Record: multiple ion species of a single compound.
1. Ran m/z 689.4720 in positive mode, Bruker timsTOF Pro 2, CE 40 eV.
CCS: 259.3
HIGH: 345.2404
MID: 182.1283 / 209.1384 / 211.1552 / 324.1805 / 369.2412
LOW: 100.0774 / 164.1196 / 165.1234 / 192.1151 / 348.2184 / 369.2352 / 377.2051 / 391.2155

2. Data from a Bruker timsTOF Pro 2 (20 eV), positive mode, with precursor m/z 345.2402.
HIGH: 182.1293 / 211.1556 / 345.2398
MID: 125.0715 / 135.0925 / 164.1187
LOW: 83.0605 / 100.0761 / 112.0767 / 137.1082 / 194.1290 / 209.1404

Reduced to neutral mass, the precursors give 344.2324 from 689.4720 as [2M+H]+, 344.2329 from 345.2402 as [M+H]+.
Formula: C18H28N6O
Fragments: from the [M+H]+ precursor, 211.1556 C10H19N4O+; 182.1293 C9H16N3O+; 164.1187 C9H14N3+; 135.0925 C8H11N2+; 125.0715 C6H9N2O+
Smiles: Cc1ncc(C(C)NCC2OCCN(C)C2c2cncn2C)c(C)n1
